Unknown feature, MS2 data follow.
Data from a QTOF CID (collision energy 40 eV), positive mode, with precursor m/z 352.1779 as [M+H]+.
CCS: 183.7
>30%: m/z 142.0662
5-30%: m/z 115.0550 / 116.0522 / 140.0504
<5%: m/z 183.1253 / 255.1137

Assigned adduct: [M+H]+. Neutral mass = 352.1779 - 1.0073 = 351.1706 Da.
Mass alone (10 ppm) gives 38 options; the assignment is C19H21N5O2, error +3.1 ppm, RDBE 12.
How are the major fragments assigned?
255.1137 C15H15N2O2+, loss of C4H7N3
142.0662 C10H8N+, loss of C9H14N4O2
140.0504 C10H6N+, loss of C9H16N4O2
116.0522 C8H6N+, loss of C11H16N4O2
115.0550 C9H7+, loss of C10H15N5O2
Fragment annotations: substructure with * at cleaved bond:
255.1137 *C1CN(C(=O)C2(c3ccc(C#N)cc3)CC2)CCO1
142.0662 *C1(c2ccc(C#N)cc2)CC1
140.0504 *C1(c2ccc(C#N)cc2)CC1
115.0550 *c1ccc(C2(*)CC2)cc1
Result: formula C19H21N5O2, SMILES CCn1cnnc1C1CN(C(=O)C2(c3ccc(C#N)cc3)CC2)CCO1
